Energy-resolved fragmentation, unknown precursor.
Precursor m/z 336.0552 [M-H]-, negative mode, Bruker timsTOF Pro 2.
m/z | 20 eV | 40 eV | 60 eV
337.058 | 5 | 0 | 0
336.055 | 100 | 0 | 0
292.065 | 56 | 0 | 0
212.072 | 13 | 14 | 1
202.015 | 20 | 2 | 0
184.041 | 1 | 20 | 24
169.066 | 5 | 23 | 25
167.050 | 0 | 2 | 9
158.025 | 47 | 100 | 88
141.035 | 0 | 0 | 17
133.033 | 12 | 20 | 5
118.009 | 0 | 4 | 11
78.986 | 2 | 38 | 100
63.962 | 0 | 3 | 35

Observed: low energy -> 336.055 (C15H14NO6S-) base peak; high energy -> 78.986 (CH3O2S-) base peak.
Fragments	292.065 C14H14NO4S-, 212.072 C13H10NO2-, 202.015 C10H4NO4-, 184.041 C11H6NO2-, 158.025 C9H4NO2-, 133.033 C5H9O2S-, 118.009 C4H6O2S-, 78.986 CH3O2S-
Formula	C15H15NO6S
Smiles	CS(=O)(=O)C1(C(=O)Nc2ccc3oc(C(=O)O)cc3c2)CCC1
